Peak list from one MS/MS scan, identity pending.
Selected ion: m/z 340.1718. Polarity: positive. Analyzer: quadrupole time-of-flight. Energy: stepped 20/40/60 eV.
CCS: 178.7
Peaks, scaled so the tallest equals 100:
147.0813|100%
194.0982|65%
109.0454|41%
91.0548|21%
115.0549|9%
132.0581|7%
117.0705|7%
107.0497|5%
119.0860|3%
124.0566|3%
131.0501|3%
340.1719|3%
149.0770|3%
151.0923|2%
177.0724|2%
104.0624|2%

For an [M+H]+ ion, the uncharged species has mass 340.1718 - 1.0073 = 339.1645 Da.
Candidates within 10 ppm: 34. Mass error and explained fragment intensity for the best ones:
C18H23F2NO3 -0.2 ppm, 100%
C21H22FNO2 +3.1 ppm, 100%
C18H26FNO2S -6.8 ppm, 100%
C14H19F2N7O +7.7 ppm, 100%
While C21H22FNO2 and C18H23F2NO3 explain an equal share of the peaks, the assignment goes to C21H22FNO2 (+3.1 ppm, RDBE 11).
Going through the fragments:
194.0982 C11H13FNO+, loss of C10H10O
119.0860 C9H11+, loss of C12H12FNO2
109.0454 C7H6F+, loss of C14H17NO2; fluorobenzyl
91.0548 C7H7+, loss of C14H16FNO2; benzyl/tropylium
The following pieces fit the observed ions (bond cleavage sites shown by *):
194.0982 *NC(=O)C1(Cc2ccccc2F)CC1
119.0860 *c1cccc2c1CCC2*
109.0454 *Cc1ccccc1F
91.0548 *Cc1ccccc1*
Result: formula C21H22FNO2, SMILES COc1cccc2c1CCC2NC(=O)C1(Cc2ccccc2F)CC1
